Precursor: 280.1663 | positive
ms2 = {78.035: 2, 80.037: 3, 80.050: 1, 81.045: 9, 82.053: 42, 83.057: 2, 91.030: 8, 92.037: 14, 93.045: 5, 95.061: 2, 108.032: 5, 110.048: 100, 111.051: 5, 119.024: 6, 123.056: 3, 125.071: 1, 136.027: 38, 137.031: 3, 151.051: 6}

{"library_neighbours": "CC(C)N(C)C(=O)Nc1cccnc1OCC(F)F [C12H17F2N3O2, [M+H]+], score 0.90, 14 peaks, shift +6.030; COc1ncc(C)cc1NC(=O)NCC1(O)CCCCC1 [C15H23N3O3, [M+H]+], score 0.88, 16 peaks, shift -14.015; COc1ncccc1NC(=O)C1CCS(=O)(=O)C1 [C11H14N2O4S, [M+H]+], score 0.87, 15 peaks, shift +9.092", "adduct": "[M+H]+", "candidate_formulas": "C11H22FN3O4 (-1.5 ppm), C14H21N3O3 (+2.6 ppm), C12H26NO4P (-3.3 ppm), C12H18FN7 (-6.3 ppm); 11 CHNOPSFCl formulas within 10 ppm", "formula": "C14H21N3O3", "fragments": "136.027 C6H4N2O2+, 110.048 C5H6N2O+, 82.053 C4H6N2+", "rdbe": "6", "smiles": "C(=O)(Nc1cccnc1OC)NC1(CC)CCOCC1", "name": "3-(4-ethyloxan-4-yl)-1-(2-methoxypyridin-3-yl)urea", "instrument": "Bruker timsTOF Pro 2", "collision_energy": "60 eV", "ccs": "174.2"}
